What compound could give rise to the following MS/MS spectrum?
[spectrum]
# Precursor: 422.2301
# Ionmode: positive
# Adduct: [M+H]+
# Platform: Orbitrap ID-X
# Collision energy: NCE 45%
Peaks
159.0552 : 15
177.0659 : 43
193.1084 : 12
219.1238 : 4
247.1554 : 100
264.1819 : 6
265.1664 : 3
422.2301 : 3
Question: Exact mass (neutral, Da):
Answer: 421.2226
Question: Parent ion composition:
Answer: C22H28N7O2+
Question: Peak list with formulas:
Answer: 264.1819 C13H22N5O+, 247.1554 C13H19N4O+, 219.1238 C11H15N4O+, 193.1084 C9H13N4O+, 159.0552 C9H7N2O+
Question: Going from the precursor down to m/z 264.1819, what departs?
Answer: C9H6N2O
Question: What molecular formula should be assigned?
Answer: C22H27N7O2
Question: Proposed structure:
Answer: O=C(NC1CCCN(c2cc(N3CCOCC3)ncn2)C1)c1cccc2[nH]c(C)nc12
